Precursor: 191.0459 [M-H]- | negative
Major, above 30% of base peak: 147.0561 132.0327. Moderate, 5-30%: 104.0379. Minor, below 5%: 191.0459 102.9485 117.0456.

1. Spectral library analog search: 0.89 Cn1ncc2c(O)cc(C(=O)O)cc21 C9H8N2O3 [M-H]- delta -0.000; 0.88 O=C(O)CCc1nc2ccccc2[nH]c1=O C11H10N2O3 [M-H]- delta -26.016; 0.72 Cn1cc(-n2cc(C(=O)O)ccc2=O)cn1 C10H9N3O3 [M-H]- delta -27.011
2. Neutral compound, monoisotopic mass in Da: 192.0535
3. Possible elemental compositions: C7H10F2N2S (-0.5 ppm), C9H8N2O3 (-1.6 ppm)
4. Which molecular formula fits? C9H8N2O3
5. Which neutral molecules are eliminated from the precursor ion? CO2 (carbon dioxide) to 147.0561
6. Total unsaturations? 7
7. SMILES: O=C(O)Cn1c(=O)[nH]c2ccccc21
8. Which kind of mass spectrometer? Orbitrap ID-X, MSn scans merged into one pseudo-MS2
9. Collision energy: NCE 15/20/30/40/60 merged
